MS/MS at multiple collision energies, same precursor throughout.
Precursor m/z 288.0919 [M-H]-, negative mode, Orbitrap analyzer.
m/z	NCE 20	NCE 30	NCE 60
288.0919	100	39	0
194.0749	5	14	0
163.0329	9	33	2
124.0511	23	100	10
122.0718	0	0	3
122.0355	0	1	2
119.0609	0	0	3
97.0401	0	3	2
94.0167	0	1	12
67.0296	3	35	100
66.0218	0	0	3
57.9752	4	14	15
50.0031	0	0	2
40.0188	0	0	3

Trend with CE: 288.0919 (C13H14N5OS-) dominant early, 67.0296 (C3H3N2-) dominant late.
{"fragments": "194.0749 C9H12N3S-, 163.0329 C8H7N2S-, 124.0511 C5H6N3O-, 67.0296 C3H3N2-", "formula": "C13H15N5OS", "smiles": "Cc1cn2c(CN(C)C(=O)c3cn[nH]c3)c(C)nc2s1"}
